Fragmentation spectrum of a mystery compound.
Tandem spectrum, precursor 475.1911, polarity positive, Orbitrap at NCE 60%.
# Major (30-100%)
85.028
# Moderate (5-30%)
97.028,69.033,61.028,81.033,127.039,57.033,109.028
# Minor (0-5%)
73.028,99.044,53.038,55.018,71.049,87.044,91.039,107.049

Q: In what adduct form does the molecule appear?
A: [M+NH4]+
Q: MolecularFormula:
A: C20H27NO11
Q: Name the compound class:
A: Carbohydrates and carbohydrate conjugates
Q: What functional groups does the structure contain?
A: alcohol; nitrile; glycoside; benzene ring
Q: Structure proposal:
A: N#CC(OC1OC(COC2OC(CO)C(O)C(O)C2O)C(O)C(O)C1O)c1ccccc1
